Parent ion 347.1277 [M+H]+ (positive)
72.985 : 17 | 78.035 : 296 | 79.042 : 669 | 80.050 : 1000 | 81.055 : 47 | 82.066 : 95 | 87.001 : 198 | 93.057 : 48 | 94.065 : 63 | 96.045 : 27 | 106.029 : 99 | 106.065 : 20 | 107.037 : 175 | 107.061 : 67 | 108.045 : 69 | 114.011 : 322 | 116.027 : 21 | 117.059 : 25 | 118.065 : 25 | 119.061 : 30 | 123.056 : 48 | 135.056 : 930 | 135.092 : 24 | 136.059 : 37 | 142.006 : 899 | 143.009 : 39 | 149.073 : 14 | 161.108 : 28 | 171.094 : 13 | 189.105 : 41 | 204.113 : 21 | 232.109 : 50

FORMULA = C17H19ClN4O2
PRECURSOR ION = C17H20ClN4O2+
FRAGMENTS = 142.006 C6H5ClNO+; 135.056 C7H7N2O+; 114.011 C5H5ClN+; 106.029 C6H4NO+; 82.066 C5H8N+; 80.050 C5H6N+; 79.042 C5H5N+; 78.035 C5H4N+
SMILES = Cn1cc(Cl)cc1C(=O)NC1CCN(C(=O)c2ccncc2)CC1
INSTRUMENT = Bruker timsTOF Pro 2
COLLISION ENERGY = 60 eV
CCS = 195.8
